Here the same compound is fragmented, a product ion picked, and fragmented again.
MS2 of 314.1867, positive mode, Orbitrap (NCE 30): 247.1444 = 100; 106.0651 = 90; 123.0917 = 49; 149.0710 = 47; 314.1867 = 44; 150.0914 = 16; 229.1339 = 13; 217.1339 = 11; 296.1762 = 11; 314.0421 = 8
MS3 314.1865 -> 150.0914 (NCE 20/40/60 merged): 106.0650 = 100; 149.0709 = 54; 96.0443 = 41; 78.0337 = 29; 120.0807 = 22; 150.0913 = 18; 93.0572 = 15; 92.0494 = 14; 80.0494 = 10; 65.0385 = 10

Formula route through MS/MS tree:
C18H24N3O2+ -(C9H12N2O)-> C9H12NO+
So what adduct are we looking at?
[M+H]+
Formula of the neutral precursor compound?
C18H23N3O2
In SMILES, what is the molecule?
O=C(CC1(n2cccc2)CCOCC1)NCCc1ccccn1
What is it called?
EiM08-39196
